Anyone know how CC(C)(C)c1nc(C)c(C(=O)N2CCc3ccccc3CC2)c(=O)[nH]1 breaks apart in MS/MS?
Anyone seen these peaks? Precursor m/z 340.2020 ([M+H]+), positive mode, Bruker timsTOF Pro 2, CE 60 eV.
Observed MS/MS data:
{"x": [68.997, 84.081, 91.055, 110.024, 110.060, 117.071, 119.086, 122.084, 125.108, 131.086, 148.112, 178.073, 193.098],
 "rel_int": [14, 100, 18, 28, 6, 7, 52, 8, 23, 12, 30, 12, 61],
 "assignment": ["", "", "C7H7+", "", "", "C9H9+", "C9H11+", "C7H10N2+", "C7H13N2+", "C10H11+", "C10H14N+", "C9H10N2O2+", "C10H13N2O2+"]}
Collision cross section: 183.5
